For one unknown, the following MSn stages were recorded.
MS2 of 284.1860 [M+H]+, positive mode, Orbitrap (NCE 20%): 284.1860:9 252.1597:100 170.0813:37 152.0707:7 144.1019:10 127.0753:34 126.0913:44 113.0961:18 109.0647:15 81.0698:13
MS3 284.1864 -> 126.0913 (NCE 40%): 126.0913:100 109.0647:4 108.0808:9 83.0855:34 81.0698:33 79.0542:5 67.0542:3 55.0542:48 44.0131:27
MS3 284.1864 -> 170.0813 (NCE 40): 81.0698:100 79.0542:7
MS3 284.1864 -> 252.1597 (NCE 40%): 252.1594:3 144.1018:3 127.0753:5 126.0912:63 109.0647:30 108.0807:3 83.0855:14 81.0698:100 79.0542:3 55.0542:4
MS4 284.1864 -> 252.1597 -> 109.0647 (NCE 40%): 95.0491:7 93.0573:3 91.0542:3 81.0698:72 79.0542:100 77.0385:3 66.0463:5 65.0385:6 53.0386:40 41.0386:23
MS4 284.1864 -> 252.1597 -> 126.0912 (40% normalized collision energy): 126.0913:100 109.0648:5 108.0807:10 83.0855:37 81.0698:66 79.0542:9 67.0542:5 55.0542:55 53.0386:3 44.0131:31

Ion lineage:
C15H26NO4+ -(C8H14O3)-> C7H12NO+
C15H26NO4+ -(C7H14O)-> C8H12NO3+
C15H26NO4+ -(CH4O)-> C14H22NO3+ -(C7H13NO2)-> C7H9O+
C15H26NO4+ -(CH4O)-> C14H22NO3+ -(C7H10O2)-> C7H12NO+
Q: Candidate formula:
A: C15H25NO4
Q: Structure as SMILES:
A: COC1(C(=O)NC2CCC(C(=O)O)CC2)CCCCC1
